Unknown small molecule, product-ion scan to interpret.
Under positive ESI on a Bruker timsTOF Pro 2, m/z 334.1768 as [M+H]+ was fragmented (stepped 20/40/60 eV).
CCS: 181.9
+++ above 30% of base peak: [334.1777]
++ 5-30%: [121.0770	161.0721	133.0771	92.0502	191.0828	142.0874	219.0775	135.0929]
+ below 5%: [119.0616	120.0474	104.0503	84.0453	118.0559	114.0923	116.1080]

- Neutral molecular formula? C17H23N3O4
- What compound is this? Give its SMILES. CC1CN(C(=O)C2OCC(=O)N(C)C2c2cccnc2)CCCO1
